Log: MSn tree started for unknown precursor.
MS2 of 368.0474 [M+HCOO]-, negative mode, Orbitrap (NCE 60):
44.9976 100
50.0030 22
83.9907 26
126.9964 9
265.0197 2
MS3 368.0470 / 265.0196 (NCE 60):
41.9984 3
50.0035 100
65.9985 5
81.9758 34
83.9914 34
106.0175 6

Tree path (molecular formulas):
C15H15ClN3O4S-, minus C3H5NO3 gives C12H10ClN2OS-
FORMULA: C14H14ClN3O2S
SMILES: CNC(=O)c1nc(C(=O)NCCc2ccc(Cl)cc2)cs1
NAME: N4-[2-(4-CHLOROPHENYL)ETHYL]-N2-METHYL-1,3-THIAZOLE-2,4-DICARBOXAMIDE
